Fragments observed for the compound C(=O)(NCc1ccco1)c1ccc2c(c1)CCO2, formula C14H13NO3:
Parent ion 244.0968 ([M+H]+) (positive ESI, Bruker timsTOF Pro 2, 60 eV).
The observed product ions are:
strong (>30%): 69.9922 81.0328 91.0543
medium (5-30%): 59.9993 65.0390 71.9966 74.0160 77.0399 90.0493 92.0628 104.0471 119.0513 147.0452
CCS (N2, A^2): 153.5
